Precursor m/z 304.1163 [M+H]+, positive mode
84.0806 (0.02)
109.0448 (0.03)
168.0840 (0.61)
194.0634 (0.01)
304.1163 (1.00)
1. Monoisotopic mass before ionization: 303.1093
2. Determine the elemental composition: C17H18FNOS
3. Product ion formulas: 168.0840 C9H14NS+
4. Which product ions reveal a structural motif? 109.0448 = fluorobenzyl
5. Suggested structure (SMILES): O=C(Cc1ccc(F)cc1)N1CCC(c2ccsc2)CC1
6. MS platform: Orbitrap ID-X
7. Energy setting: 20% (normalized)
